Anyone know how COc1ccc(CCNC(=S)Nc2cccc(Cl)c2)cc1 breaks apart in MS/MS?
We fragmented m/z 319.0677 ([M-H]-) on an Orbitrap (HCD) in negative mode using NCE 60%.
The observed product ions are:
strong (>30%): 126.011
medium (5-30%): 57.975 151.006
